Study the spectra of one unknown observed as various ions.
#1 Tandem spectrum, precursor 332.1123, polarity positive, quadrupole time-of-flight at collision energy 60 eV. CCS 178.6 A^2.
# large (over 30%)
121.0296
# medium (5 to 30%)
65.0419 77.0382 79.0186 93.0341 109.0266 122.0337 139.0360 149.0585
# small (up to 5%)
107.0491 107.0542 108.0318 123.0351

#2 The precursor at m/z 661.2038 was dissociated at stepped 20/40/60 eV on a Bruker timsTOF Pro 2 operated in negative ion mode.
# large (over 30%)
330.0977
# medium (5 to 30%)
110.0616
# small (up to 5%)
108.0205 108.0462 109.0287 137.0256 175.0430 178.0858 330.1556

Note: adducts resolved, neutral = 331.1050 from 332.1123 as [M+H]+; 331.1055 from 661.2038 as [2M-H]-.
Question: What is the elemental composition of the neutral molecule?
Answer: C17H17NO6
Question: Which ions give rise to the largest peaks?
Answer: from the [2M-H]- precursor, 330.0977 C17H16NO6-; 110.0616 C6H8NO-; 109.0287 C6H5O2-
Question: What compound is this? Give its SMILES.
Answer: Cc1oc(CNC(=O)C2Oc3ccccc3OC2C)cc1C(=O)O
